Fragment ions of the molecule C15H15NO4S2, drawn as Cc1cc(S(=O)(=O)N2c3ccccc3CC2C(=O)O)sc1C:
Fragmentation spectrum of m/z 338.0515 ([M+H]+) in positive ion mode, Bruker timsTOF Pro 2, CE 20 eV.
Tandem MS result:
118.0659	55	C8H8N+
162.0552	3	C9H8NO2+
163.0635	100
174.9890	9	C6H7O2S2+
292.0461	7	C14H14NO2S2+
